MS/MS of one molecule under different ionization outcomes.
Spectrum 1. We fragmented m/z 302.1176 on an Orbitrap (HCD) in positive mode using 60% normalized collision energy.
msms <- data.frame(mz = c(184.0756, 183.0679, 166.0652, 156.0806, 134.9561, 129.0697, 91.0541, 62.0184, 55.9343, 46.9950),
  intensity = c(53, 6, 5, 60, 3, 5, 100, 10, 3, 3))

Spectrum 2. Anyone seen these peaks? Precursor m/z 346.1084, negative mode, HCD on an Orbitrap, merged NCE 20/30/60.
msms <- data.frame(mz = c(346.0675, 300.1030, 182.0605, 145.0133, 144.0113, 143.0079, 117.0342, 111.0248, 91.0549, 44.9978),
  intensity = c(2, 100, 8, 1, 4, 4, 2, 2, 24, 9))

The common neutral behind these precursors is 301.1103 from 302.1176 as [M+H]+; 301.1102 from 346.1084 as [M+HCOO]-.
1. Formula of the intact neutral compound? C20H15NO2
2. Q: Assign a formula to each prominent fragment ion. from the [M+H]+ precursor, 184.0756 C12H10NO+; 183.0679 C12H9NO+; 166.0652 C12H8N+; 156.0806 C11H10N+; 91.0541 C7H7+
3. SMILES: O=C(Cc1ccccc1)Nc1ccc2c(c1)oc1ccccc12
